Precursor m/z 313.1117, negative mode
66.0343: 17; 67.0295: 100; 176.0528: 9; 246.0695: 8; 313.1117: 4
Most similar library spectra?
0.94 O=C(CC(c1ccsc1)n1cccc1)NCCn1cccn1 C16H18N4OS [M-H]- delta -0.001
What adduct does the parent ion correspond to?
[M-H]-
What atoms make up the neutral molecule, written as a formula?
C16H18N4OS
Candidate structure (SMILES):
O=C(CC(c1ccsc1)n1cccc1)NCCn1ccnc1
Substance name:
EiM08-39310
Instrument:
Orbitrap ID-X
CE:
NCE 30%
